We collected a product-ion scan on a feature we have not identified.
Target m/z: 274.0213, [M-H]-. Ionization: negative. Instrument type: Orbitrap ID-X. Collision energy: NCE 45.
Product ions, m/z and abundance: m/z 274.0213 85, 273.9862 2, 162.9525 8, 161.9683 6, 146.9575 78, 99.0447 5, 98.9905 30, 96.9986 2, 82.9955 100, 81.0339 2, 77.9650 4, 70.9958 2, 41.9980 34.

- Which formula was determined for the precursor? C10H12NO4S2-
- Main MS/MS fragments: 161.9683 C4H4NO2S2-, 146.9575 C4H3O2S2-, 99.0447 C5H7O2-, 82.9955 C4H3S-, 77.9650 NO2S-, 41.9980 CNO-
- The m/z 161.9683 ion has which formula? C4H4NO2S2-
- Which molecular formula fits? C10H13NO4S2
- Total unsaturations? 5
- Deduced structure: CC1(C(=O)NS(=O)(=O)c2cccs2)CCOC1
